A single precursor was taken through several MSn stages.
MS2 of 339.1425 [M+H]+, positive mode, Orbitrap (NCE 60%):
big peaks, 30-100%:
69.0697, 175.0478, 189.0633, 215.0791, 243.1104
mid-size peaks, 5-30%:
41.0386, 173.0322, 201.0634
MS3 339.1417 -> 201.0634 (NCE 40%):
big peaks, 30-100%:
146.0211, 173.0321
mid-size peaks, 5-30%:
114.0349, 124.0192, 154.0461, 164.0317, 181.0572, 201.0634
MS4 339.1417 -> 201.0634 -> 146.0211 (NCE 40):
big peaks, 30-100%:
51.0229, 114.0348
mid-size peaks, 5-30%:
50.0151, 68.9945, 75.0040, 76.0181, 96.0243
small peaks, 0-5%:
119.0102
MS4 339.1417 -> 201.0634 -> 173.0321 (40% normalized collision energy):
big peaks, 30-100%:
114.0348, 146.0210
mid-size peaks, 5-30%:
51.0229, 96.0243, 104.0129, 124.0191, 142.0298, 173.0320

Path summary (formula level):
C16H18F3N4O+ -(C7H10N2O)-> C9H8F3N2+ -(C3H5N)-> C6H3F3N+
C16H18F3N4O+ -(C7H10N2O)-> C9H8F3N2+ -(C2H4)-> C7H4F3N2+
Q: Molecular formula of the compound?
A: C16H17F3N4O
Q: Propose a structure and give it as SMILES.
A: FC(F)(F)c1cc(N2CCC(COc3cnccn3)CC2)ccn1
